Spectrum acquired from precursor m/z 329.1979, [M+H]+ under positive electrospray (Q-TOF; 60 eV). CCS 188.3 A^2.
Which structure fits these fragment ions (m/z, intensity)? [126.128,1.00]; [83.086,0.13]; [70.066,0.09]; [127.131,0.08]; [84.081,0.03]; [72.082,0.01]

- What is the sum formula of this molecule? C18H24N4O2
- Elucidated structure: CC(=O)Nc1ccc(-c2noc(C(C)N3C(C)CCC3C)n2)cc1
